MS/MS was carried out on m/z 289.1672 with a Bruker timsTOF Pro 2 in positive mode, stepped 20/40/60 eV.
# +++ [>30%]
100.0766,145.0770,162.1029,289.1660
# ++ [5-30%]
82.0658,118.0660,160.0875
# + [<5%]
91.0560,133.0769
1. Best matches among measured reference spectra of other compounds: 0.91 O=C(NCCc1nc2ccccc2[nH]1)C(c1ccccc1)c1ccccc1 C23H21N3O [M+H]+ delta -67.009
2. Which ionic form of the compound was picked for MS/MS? [M+H]+
3. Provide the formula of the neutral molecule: C15H20N4O2
4. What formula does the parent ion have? C15H21N4O2+
5. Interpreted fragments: 162.1029 C9H12N3+, 145.0770 C9H9N2+, 100.0766 C5H10NO+
6. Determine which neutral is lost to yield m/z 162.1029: C6H9NO2
7. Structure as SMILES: Cc1ccc2[nH]c(CNC(=O)C3NCCOC3C)nc2c1
